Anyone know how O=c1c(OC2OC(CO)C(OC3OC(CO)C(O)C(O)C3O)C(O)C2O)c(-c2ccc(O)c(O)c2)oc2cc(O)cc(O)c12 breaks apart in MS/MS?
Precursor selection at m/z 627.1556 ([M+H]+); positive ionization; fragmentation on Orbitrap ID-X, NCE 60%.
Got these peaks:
61.0285:9[C2H5O2+] 85.0285:14[C4H5O2+] 137.0236:7[C7H5O3+] 153.0184:8[C7H5O4+] 165.0186:6[C8H5O4+] 229.0500:11 257.0447:8[C14H9O5+] 303.0504:100[C15H11O7+]
